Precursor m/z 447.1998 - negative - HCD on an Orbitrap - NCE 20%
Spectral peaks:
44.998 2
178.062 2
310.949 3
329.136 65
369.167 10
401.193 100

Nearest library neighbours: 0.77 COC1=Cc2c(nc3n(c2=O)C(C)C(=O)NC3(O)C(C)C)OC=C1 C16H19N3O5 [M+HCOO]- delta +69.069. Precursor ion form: [M+HCOO]-. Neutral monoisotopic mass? 402.2016. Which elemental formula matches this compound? C19H26N6O4. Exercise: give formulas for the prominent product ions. 401.193 C19H25N6O4-; 369.167 C18H21N6O3-; 329.136 C15H17N6O3-. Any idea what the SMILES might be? COCCCn1c(C(=O)NCCCn2ccnc2)cc2c(=O)n(C)c(=O)n(C)c21.
